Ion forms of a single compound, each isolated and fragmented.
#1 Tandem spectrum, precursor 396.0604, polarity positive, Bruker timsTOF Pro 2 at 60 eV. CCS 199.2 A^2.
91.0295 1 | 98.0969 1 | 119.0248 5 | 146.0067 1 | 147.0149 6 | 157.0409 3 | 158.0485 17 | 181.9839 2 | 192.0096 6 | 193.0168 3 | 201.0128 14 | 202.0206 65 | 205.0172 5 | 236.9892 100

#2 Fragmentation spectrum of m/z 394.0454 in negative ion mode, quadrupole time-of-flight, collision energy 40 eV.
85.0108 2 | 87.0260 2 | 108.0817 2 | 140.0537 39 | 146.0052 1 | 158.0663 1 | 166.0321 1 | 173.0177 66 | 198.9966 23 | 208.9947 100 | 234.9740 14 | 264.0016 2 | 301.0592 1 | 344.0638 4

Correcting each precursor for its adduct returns 395.0531 from 396.0604 as [M+H]+; 395.0527 from 394.0454 as [M-H]-.
Q: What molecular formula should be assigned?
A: C17H18ClN3O2S2
Q: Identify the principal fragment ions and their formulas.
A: from the [M-H]- precursor, 234.9740 C10H4ClN2OS-; 208.9947 C9H6ClN2S-; 198.9966 C10H3N2OS-; 173.0177 C9H5N2S-; 140.0537 C7H10NS-
Q: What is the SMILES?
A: O=C(Nc1ccc(-c2ccc(Cl)s2)nc1)N1CCC2CCC(C1)S2=O
